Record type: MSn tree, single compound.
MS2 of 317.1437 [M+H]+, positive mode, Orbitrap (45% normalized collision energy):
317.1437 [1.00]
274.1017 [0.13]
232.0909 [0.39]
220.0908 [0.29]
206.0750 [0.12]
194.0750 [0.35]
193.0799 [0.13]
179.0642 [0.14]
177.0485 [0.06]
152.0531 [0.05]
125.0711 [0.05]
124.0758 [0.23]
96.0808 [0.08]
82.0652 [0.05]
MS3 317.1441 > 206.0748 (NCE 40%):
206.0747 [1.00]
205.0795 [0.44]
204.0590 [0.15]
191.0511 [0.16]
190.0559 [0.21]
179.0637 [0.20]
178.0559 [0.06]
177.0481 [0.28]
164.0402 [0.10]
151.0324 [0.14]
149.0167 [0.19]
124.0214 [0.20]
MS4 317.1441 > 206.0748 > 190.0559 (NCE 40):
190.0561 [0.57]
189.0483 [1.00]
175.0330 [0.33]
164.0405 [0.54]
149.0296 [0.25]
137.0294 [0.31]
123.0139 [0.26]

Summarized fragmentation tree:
C16H21N4OS+ -(C6H9NO)-> C10H12N3S+ -(H2N)-> C10H10N2S+
1. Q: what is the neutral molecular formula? C16H20N4OS
2. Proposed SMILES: C1C2CCC(=O)N2CCN1c1nc(CC)nc2c(C)csc12
